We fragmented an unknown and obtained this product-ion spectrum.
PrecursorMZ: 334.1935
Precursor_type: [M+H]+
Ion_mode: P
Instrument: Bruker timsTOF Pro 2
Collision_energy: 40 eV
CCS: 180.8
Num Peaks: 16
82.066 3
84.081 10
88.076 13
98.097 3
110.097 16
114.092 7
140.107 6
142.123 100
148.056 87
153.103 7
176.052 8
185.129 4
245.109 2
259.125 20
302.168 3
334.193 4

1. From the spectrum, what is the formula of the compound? C18H24FN3O2
2. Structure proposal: COCCN1CCC(NC(=O)Cc2c[nH]c3cc(F)ccc23)CC1
